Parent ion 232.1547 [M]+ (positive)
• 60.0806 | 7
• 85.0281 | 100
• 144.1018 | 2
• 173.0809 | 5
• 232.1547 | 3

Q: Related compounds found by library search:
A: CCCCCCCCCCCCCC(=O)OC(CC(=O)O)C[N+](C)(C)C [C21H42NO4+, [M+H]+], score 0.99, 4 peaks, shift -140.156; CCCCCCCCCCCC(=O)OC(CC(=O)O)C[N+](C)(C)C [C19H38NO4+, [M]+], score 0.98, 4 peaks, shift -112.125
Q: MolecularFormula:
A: C11H22NO4+
Q: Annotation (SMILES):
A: CC(C)C(=O)OC(CC(=O)O)C[N+](C)(C)C
Q: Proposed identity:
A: Isobutyryl-L-carnitine
Q: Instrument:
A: Orbitrap ID-X
Q: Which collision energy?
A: NCE 30%
